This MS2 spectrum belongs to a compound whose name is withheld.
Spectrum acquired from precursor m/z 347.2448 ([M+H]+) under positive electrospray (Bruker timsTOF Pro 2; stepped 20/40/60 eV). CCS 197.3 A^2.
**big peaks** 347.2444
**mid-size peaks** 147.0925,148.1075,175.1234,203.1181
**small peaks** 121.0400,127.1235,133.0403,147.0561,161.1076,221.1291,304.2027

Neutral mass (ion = [M+H]+): 347.2448 - 1.0073 = 346.2375 Da.
Candidates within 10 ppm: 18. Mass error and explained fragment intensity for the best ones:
C19H30N4O2 +1.9 ppm, 100%
C9H28F2N10O2 +3.0 ppm, 33%
C14H31ClN8 +4.3 ppm, 52%
C15H26N10 +9.6 ppm, 62%
C24H30N2 -9.7 ppm, 44%
A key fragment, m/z 147.0561, matches C8H7N2O+ derived from C19H30N4O2 and has no counterpart in C15H26N10.
Fragments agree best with C19H30N4O2, which has 7 rings plus double bonds and a +1.9 ppm error.
Interpreting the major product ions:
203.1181 C12H15N2O+, loss of C7H16N2O
175.1234 C11H15N2+, loss of C8H16N2O2
161.1076 C10H13N2+, loss of C9H18N2O2
147.0925 C9H11N2+, loss of C10H20N2O2
121.0400 C6H5N2O+, loss of C13H26N2O
Proposed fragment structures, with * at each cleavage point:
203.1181 *C(=O)c1ccnc(N2CCCCC2C)c1
175.1234 *c1ccnc(N2CCCCC2C)c1
161.1076 *c1ccnc(N2CCCCC2*)c1
Output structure CC(O)CN1CCN(C(=O)c2ccnc(N3CCCCC3C)c2)CC1, formula C19H30N4O2.
